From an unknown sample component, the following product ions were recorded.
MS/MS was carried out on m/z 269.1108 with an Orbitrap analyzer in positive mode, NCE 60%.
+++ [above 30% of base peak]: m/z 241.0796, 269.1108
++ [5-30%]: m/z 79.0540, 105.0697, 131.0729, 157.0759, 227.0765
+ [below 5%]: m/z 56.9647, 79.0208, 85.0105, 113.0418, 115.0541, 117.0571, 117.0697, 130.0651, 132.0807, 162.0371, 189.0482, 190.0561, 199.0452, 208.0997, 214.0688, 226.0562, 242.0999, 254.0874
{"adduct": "[M+H]+", "formula": "C16H16N2S", "name": "Pifithrin-Beta", "smiles": "c1c(-c2ccc(C)cc2)nc2sc3c(n12)CCCC3"}
